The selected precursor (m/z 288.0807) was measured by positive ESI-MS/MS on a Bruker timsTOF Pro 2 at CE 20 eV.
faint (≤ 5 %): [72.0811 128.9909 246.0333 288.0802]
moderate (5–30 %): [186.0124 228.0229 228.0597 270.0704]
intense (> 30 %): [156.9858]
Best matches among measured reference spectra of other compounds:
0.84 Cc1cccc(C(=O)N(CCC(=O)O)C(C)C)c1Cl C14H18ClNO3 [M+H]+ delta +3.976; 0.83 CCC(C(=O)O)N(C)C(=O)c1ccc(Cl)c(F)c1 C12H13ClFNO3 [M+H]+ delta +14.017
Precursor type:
[M+H]+
Formula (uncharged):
C13H15ClFNO3
Identify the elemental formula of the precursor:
C13H16ClFNO3+
Fragment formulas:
270.0704 C13H14ClFNO2+, 228.0597 C11H12ClFNO+, 228.0229 C10H8ClFNO2+, 186.0124 C8H6ClFNO+, 156.9858 C7H3ClFO+
Moieties:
carboxylic acid, amide, benzene ring, aryl fluoride, aryl chloride
Annotation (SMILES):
c1c(C(=O)N(CCC(=O)O)C(C)C)ccc(F)c1Cl
